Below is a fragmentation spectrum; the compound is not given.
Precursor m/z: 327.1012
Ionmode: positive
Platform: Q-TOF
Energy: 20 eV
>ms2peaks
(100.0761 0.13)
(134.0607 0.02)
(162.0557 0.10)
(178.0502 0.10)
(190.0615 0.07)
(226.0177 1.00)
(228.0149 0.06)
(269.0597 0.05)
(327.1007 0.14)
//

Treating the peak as [M+H]+ leaves a neutral of 327.1012 - 1.0073 = 326.0939 Da.
My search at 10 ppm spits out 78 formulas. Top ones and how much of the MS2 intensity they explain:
C12H12F2N6O3 +0.1 ppm, 96%
C14H18N2O5S +0.9 ppm, 96%
C16H15N4O2P +2.0 ppm, 96%
C15H11FN6O2 +3.6 ppm, 96%
Candidates C14H18N2O5S and C12H12F2N6O3 share identical fragment coverage; final call C14H18N2O5S (+0.9 ppm, RDBE 7).
Peak-by-peak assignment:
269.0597 C11H13N2O4S+, loss of C3H6O
226.0177 C9H8NO4S+, loss of C5H11NO
162.0557 C9H8NO2+, loss of C5H11NO3S
100.0761 C5H10NO+, loss of C9H9NO4S
Proposed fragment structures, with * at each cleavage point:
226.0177 *S(=O)(=O)c1ccc(N2CCOC2=O)cc1
162.0557 *c1ccc(N2CCOC2=O)cc1
100.0761 *N1CCOCC1C
Identified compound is 3-{4-[(3-methylmorpholin-4-yl)sulfonyl]phenyl}-1,3-oxazolidin-2-one; C14H18N2O5S; CC1COCCN1S(=O)(=O)c1ccc(N2CCOC2=O)cc1
